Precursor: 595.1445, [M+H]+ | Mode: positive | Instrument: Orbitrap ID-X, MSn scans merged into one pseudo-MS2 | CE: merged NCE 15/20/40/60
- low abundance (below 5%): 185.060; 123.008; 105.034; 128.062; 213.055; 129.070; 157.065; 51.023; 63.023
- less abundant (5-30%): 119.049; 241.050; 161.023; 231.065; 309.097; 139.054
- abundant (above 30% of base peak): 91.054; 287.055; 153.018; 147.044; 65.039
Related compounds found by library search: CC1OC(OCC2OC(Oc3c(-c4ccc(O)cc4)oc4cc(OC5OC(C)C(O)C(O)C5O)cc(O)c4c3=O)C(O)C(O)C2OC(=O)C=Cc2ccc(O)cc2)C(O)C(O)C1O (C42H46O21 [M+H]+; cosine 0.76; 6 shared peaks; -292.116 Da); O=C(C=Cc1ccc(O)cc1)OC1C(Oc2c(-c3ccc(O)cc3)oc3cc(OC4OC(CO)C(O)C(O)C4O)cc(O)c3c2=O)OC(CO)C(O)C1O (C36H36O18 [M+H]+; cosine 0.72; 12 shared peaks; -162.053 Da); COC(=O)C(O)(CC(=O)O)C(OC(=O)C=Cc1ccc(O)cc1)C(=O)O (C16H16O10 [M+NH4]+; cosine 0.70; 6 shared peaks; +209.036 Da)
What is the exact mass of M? 594.1373
Candidate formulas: C30H26O13 (-0.2 ppm), C16H20F6N10O8 (+0.4 ppm), C27H29ClF6N2S2 (+1.2 ppm), C22H29F6N2O6PS (-2.7 ppm), C29H33Cl2FN2O2S2 (+4.7 ppm); 475 CHNOPSFCl formulas within 5 ppm
Which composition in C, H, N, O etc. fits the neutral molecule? C30H26O13
Write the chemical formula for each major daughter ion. 287.055 C15H11O6+, 241.050 C14H9O4+, 161.023 C9H5O3+, 153.018 C7H5O4+, 147.044 C9H7O2+, 119.049 C8H7O+, 91.054 C7H7+, 65.039 C5H5+
Indicative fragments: 147.044 = coumaroyl acylium, 91.054 = benzyl/tropylium
Translate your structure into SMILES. O=C(C=Cc1ccc(O)cc1)OCC1OC(Oc2ccc3c(=O)cc(-c4ccc(O)c(O)c4)oc3c2O)C(O)C(O)C1O
